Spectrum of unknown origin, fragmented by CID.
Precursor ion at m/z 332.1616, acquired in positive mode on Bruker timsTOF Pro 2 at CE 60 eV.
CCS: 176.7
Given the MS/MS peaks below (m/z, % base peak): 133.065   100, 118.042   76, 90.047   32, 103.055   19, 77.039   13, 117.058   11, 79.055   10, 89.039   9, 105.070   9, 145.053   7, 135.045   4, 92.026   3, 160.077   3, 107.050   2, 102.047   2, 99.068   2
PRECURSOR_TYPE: [M+H]+
Which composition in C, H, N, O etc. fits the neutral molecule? C17H21N3O4
Can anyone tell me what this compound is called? (2R,3S)-4-{[2-(4-methoxyphenyl)-1,3-oxazol-4-yl]methyl}-2-methylmorpholine-3-carboxamide
What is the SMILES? COc1ccc(-c2nc(CN3CCOC(C)C3C(N)=O)co2)cc1
